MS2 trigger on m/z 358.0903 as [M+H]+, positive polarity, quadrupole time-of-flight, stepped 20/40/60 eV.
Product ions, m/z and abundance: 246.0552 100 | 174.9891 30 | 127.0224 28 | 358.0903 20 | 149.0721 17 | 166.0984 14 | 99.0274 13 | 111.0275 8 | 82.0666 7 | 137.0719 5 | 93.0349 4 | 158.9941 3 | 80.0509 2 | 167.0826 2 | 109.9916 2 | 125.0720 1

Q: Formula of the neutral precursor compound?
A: C14H19N3O4S2
Q: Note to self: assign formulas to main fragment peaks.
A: 246.0552 C8H12N3O4S+, 174.9891 C6H7O2S2+, 166.0984 C8H12N3O+, 149.0721 C8H9N2O+, 137.0719 C7H9N2O+, 111.0275 C6H7S+, 99.0274 C5H7S+, 82.0666 C5H8N+
Q: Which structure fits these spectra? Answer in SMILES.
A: Cc1noc(C2CCC(CNS(=O)(=O)c3cc(C)c(C)s3)O2)n1
